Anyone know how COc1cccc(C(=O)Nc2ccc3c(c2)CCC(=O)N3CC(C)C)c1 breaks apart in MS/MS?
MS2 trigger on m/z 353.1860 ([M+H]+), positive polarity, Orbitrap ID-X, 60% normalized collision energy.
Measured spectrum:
57.070 5 C4H9+
94.041 3 C6H6O+
95.049 5 C6H7O+
105.045 2
109.065 4 C7H9O+
121.028 10 C7H5O2+
122.060 2 C7H8NO+
125.059 22
133.076 2 C8H9N2+
135.044 100 C8H7O2+
161.071 14 C9H9N2O+
279.113 2 C17H15N2O2+
297.124 8
